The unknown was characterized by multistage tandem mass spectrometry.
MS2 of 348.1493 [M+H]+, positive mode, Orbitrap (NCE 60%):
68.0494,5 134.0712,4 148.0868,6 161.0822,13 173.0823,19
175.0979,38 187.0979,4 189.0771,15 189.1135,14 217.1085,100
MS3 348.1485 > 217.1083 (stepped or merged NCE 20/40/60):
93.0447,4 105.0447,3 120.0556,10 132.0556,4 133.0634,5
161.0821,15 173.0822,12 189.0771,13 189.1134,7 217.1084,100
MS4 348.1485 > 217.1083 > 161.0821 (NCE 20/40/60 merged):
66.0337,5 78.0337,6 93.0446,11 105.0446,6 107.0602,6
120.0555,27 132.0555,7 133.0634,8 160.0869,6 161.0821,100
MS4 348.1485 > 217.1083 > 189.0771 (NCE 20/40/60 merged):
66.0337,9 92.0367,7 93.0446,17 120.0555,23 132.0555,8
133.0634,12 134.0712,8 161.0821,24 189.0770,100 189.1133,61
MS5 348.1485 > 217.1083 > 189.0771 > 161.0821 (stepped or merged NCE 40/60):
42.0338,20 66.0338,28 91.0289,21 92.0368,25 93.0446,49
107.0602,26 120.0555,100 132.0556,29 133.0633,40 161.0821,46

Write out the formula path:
C16H22N5O2S+ -(C5H9NOS)-> C11H13N4O+ -(C3H4O)-> C8H9N4+
C16H22N5O2S+ -(C5H9NOS)-> C11H13N4O+ -(C2H4)-> C9H9N4O+ -(CO)-> C8H9N4+
{"formula": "C16H21N5O2S", "smiles": "Cc1cc2c(N3CCOC(C(=O)N4CCSCC4)C3)nccn2n1"}
